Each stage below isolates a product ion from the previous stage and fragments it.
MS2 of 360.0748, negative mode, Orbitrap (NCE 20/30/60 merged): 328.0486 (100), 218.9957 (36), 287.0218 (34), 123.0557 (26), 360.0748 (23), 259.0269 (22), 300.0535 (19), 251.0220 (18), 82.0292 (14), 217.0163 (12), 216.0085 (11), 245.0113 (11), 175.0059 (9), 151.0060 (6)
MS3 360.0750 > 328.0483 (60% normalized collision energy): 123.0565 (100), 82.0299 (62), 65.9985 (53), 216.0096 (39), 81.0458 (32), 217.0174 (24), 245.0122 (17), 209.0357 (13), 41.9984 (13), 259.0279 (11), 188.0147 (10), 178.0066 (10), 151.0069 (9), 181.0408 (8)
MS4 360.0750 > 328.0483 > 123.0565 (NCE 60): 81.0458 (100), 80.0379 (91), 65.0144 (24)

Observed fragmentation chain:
C17H15ClN3O4- -(CH4O)-> C16H11ClN3O3- -(C10H4ClNO2)-> C6H7N2O-
adduct: [M-H]-
formula: C17H16ClN3O4
smiles: COC(=O)c1c(NCc2c(C)noc2C)c2cccc(Cl)c2[nH]c1=O
